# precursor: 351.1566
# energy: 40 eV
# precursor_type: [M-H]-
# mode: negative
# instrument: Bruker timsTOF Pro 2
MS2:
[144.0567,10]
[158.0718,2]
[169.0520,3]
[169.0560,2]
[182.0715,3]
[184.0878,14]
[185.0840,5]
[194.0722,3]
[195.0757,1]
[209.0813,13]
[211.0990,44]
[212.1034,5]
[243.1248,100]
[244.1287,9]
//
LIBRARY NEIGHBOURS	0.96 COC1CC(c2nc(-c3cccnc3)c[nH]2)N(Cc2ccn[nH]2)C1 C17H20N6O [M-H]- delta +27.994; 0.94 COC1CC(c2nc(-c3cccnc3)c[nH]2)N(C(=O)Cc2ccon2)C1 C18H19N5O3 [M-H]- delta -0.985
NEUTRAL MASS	352.1648
CANDIDATE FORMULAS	C13H21ClN10 (-0.1 ppm), C18H20N6O2 (-2.5 ppm), C13H25F5N2OS (+8.8 ppm), C13H20N8O4 (+8.9 ppm); 58 CHNOPSFCl formulas within 10 ppm
FORMULA	C18H20N6O2
SMILES	COC1CC(c2nc(-c3cccnc3)c[nH]2)N(C(=O)Cc2ccn[nH]2)C1
